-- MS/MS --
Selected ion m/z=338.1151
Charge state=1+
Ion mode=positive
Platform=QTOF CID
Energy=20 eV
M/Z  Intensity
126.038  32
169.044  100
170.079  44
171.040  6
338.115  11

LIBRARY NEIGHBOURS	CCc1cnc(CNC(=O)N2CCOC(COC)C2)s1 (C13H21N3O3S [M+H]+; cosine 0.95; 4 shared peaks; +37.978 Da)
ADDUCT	[M+H]+
NEUTRAL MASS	337.1072
CANDIDATE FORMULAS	C13H18F3N3O2S (+1.9 ppm), C9H20N7O3PS (-2.3 ppm), C13H21FNO6P (-3.6 ppm), C23H15NO2 (-7.3 ppm); 69 CHNOPSFCl formulas within 10 ppm
FORMULA	C13H18F3N3O2S
SMILES	c1(C(CC)NC(=O)N2CCC(O)(C(F)(F)F)CC2)nccs1
NAME	4-hydroxy-N-[1-(1,3-thiazol-2-yl)propyl]-4-(trifluoromethyl)piperidine-1-carboxamide
